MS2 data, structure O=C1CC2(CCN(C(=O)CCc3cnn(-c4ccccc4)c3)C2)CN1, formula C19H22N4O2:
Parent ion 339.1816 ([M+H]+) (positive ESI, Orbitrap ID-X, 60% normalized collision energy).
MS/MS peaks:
# SMALL PEAKS, below 5%
55.0178, 82.0650, 95.0491, 104.0494, 105.0697, 117.0573, 124.0757, 142.0526, 145.0761, 156.0682
# MID-SIZE PEAKS, 5-30%
112.0757, 128.0495, 130.0652, 141.1023, 146.0601, 199.0868
# BIG PEAKS, above 30% of base peak
157.0761
